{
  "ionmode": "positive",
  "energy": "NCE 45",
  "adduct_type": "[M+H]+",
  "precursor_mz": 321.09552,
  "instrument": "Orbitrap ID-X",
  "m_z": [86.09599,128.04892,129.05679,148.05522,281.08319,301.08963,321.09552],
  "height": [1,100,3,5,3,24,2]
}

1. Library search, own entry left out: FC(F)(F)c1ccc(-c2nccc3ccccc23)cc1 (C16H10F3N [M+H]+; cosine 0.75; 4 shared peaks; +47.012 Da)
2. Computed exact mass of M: 320.0885
3. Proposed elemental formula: C15H11F3N4O
4. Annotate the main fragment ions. 301.08963 C15H11F2N4O+; 128.04892 C9H6N+
5. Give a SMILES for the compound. Cn1cc(NC(=O)c2ccc3ncccc3c2)c(C(F)(F)F)n1
